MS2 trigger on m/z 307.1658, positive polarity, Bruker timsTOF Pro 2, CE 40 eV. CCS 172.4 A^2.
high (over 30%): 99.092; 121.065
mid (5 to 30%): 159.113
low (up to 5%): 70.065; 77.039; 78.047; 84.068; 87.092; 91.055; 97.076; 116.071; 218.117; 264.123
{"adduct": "[M+H]+", "candidate_formulas": "C16H22N2O4 (+1.8 ppm), C17H18N6 (-2.5 ppm), C19H21F3 (-3.3 ppm), C10H23N6O3P (+5.2 ppm), C14H21F3N2O2 (+9.8 ppm); 25 CHNOPSFCl formulas within 10 ppm", "formula": "C16H22N2O4", "smiles": "COc1ccc(CC(=O)N2CCN(CCC(=O)O)CC2)cc1", "name": "3-{4-[2-(4-methoxyphenyl)acetyl]piperazin-1-yl}propanoic acid"}
